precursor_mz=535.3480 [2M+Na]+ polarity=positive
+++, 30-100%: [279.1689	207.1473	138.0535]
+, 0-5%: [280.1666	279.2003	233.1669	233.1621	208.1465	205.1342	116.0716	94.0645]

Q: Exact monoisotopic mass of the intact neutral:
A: 256.1787
Q: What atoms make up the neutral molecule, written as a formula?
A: C13H24N2O3
Q: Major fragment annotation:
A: 279.1689 C13H24N2NaO3+, 207.1473 C10H20N2NaO+, 138.0535 C5H9NNaO2+, 94.0645 C6H8N+
Q: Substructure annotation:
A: carboxylic acid; amide; tertiary amine; piperidine
Q: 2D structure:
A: CC(C(=O)O)N(C)CC(=O)N1C(C)CCCC1C
Q: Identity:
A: 2-{[2-(2,6-dimethylpiperidin-1-yl)-2-oxoethyl](methyl)amino}propanoic acid
Q: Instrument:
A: Bruker timsTOF Pro 2
Q: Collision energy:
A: 60 eV
Q: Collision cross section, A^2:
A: 231.2
